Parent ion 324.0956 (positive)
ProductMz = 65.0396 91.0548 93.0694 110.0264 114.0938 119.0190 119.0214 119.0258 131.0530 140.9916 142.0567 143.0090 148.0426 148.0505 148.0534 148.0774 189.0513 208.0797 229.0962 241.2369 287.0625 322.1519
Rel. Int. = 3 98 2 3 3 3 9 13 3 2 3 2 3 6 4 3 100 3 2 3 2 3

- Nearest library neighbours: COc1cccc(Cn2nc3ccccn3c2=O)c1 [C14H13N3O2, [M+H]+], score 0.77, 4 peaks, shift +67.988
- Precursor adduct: [M+H]+
- Formula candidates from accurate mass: C15H12F3N3O2 (+0.5 ppm), C12H19ClFN3O2S (+3.9 ppm), C17H19ClFNS (-8.5 ppm); 67 CHNOPSFCl formulas within 10 ppm
- Neutral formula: C15H12F3N3O2
- Major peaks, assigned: 148.0505 C7H6N3O+
- From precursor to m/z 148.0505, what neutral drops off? C8H7F3O
- Structural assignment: N#Cc1c[nH]c(C(=O)NCc2ccc(OCC(F)(F)F)cc2)c1
- Which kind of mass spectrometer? Bruker timsTOF Pro 2
- Which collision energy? stepped 20/40/60 eV
- Collision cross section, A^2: 174.0
